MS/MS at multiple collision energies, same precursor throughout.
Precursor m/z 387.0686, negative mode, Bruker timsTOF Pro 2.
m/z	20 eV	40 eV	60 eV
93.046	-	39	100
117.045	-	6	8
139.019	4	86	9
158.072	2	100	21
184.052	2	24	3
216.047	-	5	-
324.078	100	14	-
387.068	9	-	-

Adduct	[M-H]-
Fragments	184.052 C10H6N3O-; 158.072 C9H8N3-; 93.046 C5H5N2-
Formula	C18H17ClN4O2S
Smiles	Cc1c(C(=O)Nc2ccc(Cl)c(CS(C)=O)c2)cnn1-c1ccccn1
